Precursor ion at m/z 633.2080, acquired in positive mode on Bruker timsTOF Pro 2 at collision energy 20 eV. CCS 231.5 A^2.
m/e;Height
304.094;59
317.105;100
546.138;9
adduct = [2M+H]+
neutral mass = 316.0994
formula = C15H16N4O2S
